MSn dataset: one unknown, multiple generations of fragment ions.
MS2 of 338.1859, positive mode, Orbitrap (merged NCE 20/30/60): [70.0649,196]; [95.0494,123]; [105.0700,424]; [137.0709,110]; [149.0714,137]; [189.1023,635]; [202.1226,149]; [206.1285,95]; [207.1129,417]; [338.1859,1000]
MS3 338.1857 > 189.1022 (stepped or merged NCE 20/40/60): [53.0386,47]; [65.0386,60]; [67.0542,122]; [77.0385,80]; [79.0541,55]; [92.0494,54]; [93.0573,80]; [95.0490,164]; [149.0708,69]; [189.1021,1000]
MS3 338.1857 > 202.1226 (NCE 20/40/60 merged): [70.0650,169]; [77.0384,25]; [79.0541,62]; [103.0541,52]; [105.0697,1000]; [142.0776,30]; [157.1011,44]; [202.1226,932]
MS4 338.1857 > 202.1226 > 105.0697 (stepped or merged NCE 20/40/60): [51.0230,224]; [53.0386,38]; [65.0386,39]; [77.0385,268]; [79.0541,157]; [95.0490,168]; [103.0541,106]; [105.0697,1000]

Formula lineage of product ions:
C20H24N3O2+ -(C9H11NO)-> C11H13N2O+
C20H24N3O2+ -(C7H8N2O)-> C13H16NO+ -(C5H7NO)-> C8H9+
Q: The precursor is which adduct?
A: [M+H]+
Q: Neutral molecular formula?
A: C20H23N3O2
Q: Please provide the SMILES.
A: C(C1CN(C(=O)Cc2ccccc2C)C1)n1nc(C2CC2)ccc1=O
